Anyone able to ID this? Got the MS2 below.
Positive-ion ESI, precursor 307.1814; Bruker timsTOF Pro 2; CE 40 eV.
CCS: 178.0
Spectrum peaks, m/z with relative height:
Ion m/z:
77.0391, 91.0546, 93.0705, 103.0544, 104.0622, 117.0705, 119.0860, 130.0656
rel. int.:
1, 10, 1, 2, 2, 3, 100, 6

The [M+H]+ assignment implies a neutral mass of 307.1814 - 1.0073 = 306.1741 Da.
Mass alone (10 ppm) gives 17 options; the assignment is C20H22N2O, error +3.0 ppm, RDBE 11.
Product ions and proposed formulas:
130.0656 C9H8N+, loss of C11H15NO; indolylmethyl (quinolinium)
119.0860 C9H11+, loss of C11H12N2O
117.0705 C9H9+, loss of C11H14N2O
91.0546 C7H7+, loss of C13H16N2O; benzyl/tropylium
Bond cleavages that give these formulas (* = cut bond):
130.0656 *Cc1c[nH]c2ccccc12
119.0860 *Cc1ccc(C)cc1C
117.0705 *Cc1ccc(C)cc1C
Structure: Cc1ccc(CN(C)C(=O)Cc2c[nH]c3ccccc23)c(C)c1 (C20H22N2O).
